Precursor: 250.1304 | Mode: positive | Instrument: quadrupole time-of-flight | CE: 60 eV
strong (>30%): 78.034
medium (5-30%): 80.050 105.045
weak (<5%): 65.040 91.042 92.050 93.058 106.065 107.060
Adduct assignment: [M+H]+. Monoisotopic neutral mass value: 249.1226. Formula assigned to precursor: C11H16N5O2+. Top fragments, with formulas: 80.050 C5H6N+, 78.034 C5H4N+, 65.040 C5H5+. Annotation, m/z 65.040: C5H5+. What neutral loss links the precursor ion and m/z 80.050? C6H10N4O2. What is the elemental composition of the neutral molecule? C11H15N5O2. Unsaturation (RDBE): 7. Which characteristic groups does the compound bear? alcohol, pyridine. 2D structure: CCOCC(O)Cn1nnnc1-c1ccccn1.
